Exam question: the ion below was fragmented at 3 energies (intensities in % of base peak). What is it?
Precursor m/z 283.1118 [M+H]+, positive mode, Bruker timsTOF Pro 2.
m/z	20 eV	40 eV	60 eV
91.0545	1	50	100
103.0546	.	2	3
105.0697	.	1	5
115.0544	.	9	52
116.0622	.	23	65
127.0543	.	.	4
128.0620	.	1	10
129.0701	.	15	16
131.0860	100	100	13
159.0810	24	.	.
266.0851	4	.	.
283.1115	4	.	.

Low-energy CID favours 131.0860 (C10H11+), whereas high-energy CID favours 91.0545 (C7H7+).
Which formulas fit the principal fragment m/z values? 159.0810 C11H11O+, 131.0860 C10H11+, 129.0701 C10H9+, 116.0622 C9H8+, 115.0544 C9H7+, 91.0545 C7H7+
Assigned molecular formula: C13H18N2O3S
Structure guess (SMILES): c1c(C)cccc1C1(C(=O)NCCS(N)(=O)=O)CC1
